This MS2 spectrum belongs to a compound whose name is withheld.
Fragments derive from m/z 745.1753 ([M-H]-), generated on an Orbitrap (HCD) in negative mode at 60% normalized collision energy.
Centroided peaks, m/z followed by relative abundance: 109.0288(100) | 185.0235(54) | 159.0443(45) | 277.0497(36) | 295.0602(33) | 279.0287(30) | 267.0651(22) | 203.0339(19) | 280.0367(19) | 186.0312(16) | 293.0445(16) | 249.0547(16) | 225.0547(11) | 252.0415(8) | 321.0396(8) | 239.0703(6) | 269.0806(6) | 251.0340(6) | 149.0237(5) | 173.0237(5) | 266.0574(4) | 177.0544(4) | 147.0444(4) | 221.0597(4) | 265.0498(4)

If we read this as [M-H]-, the neutral should be 745.1753 + 1.0073 = 746.1826 Da.
With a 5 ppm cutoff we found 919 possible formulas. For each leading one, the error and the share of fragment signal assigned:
C39H36Cl2F4O6 +0.1 ppm, 100%
C32H39ClO18 +0.1 ppm, 100%
C38H34O16 -2.8 ppm, 100%
Tie-break: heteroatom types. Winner C38H34O16 (-2.8 ppm, RDBE 22); runner-up C32H39ClO18 needs more element kinds.
Sub-formulas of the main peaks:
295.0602 C17H11O5-, loss of C21H22O11
280.0367 C16H8O5-, loss of C22H25O11
279.0287 C16H7O5-, loss of C22H26O11
277.0497 C17H9O4-, loss of C21H24O12
267.0651 C16H11O4-, loss of C22H22O12
203.0339 C11H7O4-, loss of C27H26O12
185.0235 C11H5O3-, loss of C27H28O13
159.0443 C10H7O2-, loss of C28H26O14
109.0288 C6H5O2-, loss of C32H28O14
Annotated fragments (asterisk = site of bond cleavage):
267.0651 *C=Cc1ccc(O)c2c1C(*)C(c1ccc(O)c(O)c1)O2
203.0339 *C=CC(=O)OC(*)Cc1ccc(O)c(O)c1
npclassifier: Shikimates and Phenylpropanoids > Lignans > Neolignans
Reported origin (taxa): Salvia przewalskii, Cynoglossum stylosum
So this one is Dimethyl lithospermate B, C38H34O16, with SMILES C(Cc1ccc(O)c(O)c1)(OC(=O)C1c2c(C=CC(=O)OC(Cc3ccc(O)c(O)c3)C(=O)OC)ccc(O)c2OC1c1ccc(O)c(O)c1)C(=O)OC.
